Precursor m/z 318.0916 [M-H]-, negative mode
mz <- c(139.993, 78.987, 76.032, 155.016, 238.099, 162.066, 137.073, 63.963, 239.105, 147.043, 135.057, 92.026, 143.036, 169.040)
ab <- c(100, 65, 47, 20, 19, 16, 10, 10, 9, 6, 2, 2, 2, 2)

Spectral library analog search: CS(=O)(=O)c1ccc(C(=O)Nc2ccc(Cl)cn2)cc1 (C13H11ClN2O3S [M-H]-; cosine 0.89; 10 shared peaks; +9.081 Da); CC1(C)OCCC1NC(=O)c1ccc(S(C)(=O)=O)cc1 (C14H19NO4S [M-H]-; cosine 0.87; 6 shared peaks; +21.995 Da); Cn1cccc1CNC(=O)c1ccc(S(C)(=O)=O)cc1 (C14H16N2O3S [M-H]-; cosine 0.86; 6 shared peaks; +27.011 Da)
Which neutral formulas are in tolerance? C15H17N3O3S (-0.6 ppm), C9H22ClN3O5S (+6.3 ppm), C10H15ClFN7O2 (+9.1 ppm); 61 CHNOPSFCl formulas within 10 ppm
Write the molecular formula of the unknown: C15H17N3O3S
Fragment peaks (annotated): 238.099 C14H12N3O-; 162.066 C8H8N3O-; 155.016 C7H7O2S-; 78.987 CH3O2S-; 76.032 C6H4-
Inferred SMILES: CCc1cc(NC(=O)c2ccc(S(C)(=O)=O)cc2)nc(C)n1
Which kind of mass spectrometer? Bruker timsTOF Pro 2
CE: 60 eV
Collision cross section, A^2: 183.3
